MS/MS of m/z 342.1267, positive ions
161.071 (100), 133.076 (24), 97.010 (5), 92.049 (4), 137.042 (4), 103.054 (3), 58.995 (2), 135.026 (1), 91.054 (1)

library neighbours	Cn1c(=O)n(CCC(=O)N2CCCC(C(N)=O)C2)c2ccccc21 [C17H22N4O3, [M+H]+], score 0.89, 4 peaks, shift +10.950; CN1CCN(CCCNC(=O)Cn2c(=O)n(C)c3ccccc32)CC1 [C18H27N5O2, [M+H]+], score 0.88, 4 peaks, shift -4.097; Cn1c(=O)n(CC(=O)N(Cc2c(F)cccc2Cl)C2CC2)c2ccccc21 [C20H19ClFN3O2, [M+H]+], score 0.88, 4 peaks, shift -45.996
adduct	[M+H]+
neutral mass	341.1198
candidate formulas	C18H19N3O2S (-1.1 ppm), C9H21FN7O2PS (-1.4 ppm), C13H22F2NO5P (-2.8 ppm); 32 CHNOPSFCl formulas within 5 ppm
formula	C18H19N3O2S
fragments	161.071 C9H9N2O+; 137.042 C8H9S+; 133.076 C8H9N2+; 97.010 C5H5S+; 92.049 C6H6N+
groups	amide, benzene ring, pyrrolidine, thiophene, imidazole
smiles	Cn1c(=O)n(CC(=O)N2CCCC2c2ccsc2)c2ccccc21
instrument	Orbitrap ID-X
collision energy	60% (normalized)
